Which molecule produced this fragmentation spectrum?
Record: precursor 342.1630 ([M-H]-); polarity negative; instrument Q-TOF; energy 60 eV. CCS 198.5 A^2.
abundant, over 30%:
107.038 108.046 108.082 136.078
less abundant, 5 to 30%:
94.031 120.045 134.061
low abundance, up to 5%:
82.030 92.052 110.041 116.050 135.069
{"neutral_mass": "343.1696", "precursor_ion": "C19H21FN3O2-", "fragments": "108.082 C7H10N-; 108.046 C6H6NO-; 107.038 C6H5NO-", "formula": "C19H22FN3O2", "smiles": "c1(N2CCC(NC(=O)c3cc(CCC)[nH]c(=O)c3)C2)ccccc1F", "name": "N-[1-(2-fluorophenyl)pyrrolidin-3-yl]-2-oxo-6-propyl-1,2-dihydropyridine-4-carboxamide"}
